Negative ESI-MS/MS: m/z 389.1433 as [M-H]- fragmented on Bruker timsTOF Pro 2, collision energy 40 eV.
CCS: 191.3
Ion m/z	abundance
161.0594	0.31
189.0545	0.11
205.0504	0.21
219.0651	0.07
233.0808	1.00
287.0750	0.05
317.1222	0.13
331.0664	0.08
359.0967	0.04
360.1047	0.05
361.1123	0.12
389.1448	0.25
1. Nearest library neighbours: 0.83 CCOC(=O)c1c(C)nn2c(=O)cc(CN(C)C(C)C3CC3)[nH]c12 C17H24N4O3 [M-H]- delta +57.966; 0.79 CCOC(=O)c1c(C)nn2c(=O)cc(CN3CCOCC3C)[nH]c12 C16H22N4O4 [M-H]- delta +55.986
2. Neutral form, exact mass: 390.1503
3. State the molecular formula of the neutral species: C19H20F2N4O3
4. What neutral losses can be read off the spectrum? C2H4 (ethylene) to 361.1123
5. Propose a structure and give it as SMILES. n12nc(C)c(C(=O)OCC)c1[nH]c(CN(CC)c1ccc(F)c(F)c1)cc2=O
